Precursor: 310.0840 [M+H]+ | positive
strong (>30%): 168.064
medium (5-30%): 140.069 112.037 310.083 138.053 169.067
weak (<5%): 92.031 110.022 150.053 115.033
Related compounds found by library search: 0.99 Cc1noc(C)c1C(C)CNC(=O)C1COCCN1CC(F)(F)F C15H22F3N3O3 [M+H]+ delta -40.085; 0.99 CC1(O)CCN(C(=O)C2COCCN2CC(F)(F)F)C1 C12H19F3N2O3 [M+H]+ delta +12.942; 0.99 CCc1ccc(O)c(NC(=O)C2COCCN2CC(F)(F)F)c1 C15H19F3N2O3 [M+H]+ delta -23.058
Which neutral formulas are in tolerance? C17H7N7 (+1.4 ppm), C11H14F3N3O2S (+2.7 ppm), C9H18ClF2NO6 (-7.6 ppm), C12H15F3NO3P (+8.3 ppm); 53 CHNOPSFCl formulas within 10 ppm
Give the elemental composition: C11H14F3N3O2S
Product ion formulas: 168.064 C6H9F3NO+, 140.069 C5H9F3N+, 138.053 C5H7F3N+, 112.037 C3H5F3N+, 92.031 C3H4F2N+
Functional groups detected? amide; tertiary amine; morpholine; thiazole; trifluoromethyl
Which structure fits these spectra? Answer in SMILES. O=C(NCc1nccs1)C1COCCN1CC(F)(F)F
Instrument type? Bruker timsTOF Pro 2
Energy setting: 20/40/60 eV combined
Collision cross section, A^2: 162.2
